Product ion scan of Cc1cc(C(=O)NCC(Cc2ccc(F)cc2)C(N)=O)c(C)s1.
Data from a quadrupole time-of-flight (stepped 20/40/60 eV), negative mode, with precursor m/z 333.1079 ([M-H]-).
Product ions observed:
mz,intensity,formula
95.0300,8,C6H4F-
121.0447,5,
148.0564,11,C9H7FN-
149.0406,15,C9H6FO-
154.0333,54,C7H8NOS-
166.0674,100,C9H9FNO-
178.0674,66,C10H9FNO-
288.0872,21,C16H15FNOS-
315.0970,18,C17H16FN2OS-
333.1084,94,C17H18FN2O2S-
